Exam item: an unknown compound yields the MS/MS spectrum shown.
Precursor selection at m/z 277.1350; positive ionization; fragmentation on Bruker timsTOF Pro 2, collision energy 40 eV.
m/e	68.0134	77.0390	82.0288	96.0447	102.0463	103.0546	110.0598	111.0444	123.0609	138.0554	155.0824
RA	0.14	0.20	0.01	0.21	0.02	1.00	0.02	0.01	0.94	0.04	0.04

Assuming [M+H]+, subtracting the adduct gives 277.1350 - 1.0073 = 276.1277 Da for the neutral.
Elemental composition C15H17FN2O2 (+1.1 ppm, RDBE 8), picked from 18 formulas within 10 ppm.
Which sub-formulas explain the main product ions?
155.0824 C7H11N2O2+, loss of C8H7F
138.0554 C7H8NO2+, loss of C8H10FN
123.0609 C8H8F+, loss of C7H10N2O2
103.0546 C8H7+, loss of C7H11FN2O2
96.0447 C5H6NO+, loss of C10H12FNO
77.0390 C6H5+, loss of C9H13FN2O2; phenyl
68.0134 C3H2NO+, loss of C12H16FNO
Product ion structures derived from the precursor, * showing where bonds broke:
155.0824 *NC(=O)c1c(CC)noc1C
138.0554 *C(=O)c1c(CC)noc1C
123.0609 *C(C)c1cccc(F)c1
103.0546 *c1cccc(C(*)C)c1
Identification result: 3-ethyl-N-[1-(3-fluorophenyl)ethyl]-5-methyl-1,2-oxazole-4-carboxamide (C15H17FN2O2) with SMILES CCc1noc(C)c1C(=O)NC(C)c1cccc(F)c1.
